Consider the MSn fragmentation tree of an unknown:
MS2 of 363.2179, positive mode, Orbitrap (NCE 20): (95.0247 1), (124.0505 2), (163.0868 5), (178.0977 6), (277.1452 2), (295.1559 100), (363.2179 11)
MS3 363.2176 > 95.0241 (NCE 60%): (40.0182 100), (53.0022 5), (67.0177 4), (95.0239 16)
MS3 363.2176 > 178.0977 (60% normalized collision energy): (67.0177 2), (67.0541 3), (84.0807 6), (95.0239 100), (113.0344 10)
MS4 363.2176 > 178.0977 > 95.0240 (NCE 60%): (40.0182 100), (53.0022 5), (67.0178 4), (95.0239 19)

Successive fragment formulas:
C22H27N4O+ -(C18H24N2)-> C4H3N2O+
C22H27N4O+ -(C13H15N)-> C9H12N3O+ -(C5H9N)-> C4H3N2O+
adduct: [M+H]+
formula: C22H26N4O
smiles: O=C(c1ccnn1C1CCCC1)N1CCC(c2c[nH]c3ccccc23)CC1
